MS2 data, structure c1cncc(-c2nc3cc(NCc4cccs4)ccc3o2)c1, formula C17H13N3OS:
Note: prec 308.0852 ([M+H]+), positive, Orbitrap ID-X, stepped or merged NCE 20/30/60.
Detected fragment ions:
Ion m/z	I(rel)	annotation
97.010	100	C5H5S+
308.085	31	C17H14N3OS+
211.074	17	C12H9N3O+
107.036	7
105.044	4	C6H5N2+
79.041	4	C5H5N+
53.038	4
156.046	2
